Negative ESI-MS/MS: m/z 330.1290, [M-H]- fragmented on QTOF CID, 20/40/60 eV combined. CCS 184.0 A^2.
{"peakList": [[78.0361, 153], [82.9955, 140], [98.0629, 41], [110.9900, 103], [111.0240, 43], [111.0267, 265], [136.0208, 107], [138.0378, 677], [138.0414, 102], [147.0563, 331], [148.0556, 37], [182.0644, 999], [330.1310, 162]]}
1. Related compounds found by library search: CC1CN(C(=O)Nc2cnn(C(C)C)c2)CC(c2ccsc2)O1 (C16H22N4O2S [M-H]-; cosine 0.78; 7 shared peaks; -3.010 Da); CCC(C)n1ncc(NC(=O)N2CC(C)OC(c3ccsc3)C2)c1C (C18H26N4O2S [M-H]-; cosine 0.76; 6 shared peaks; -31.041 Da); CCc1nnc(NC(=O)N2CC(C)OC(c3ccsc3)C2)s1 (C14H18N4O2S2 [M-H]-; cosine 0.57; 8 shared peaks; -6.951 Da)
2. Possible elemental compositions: C17H21N3O2S (+2.5 ppm), C16H26ClNO2S (-3.0 ppm), C14H22F5NS (-9.2 ppm); 55 CHNOPSFCl formulas within 10 ppm
3. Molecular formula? C17H21N3O2S
4. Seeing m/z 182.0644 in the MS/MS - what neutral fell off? C8H8N2O
5. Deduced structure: CC1CN(C(=O)NC(C)c2ccncc2)CC(c2ccsc2)O1
